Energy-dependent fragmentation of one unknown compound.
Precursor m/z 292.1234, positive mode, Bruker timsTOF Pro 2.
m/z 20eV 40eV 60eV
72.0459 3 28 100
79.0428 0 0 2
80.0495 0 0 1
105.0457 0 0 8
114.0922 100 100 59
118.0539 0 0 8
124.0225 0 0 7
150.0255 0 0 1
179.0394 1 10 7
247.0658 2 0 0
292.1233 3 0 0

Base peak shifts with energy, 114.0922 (C6H12NO+) first, then 72.0459 (C3H6NO+) at the top of the ramp.
ADDUCT: [M+H]+
FRAGMENTS: 114.0922 C6H12NO+; 72.0459 C3H6NO+
FORMULA: C13H17N5OS
SMILES: CN(C)C(=O)CCCSc1n[nH]c(-c2cccnc2)n1
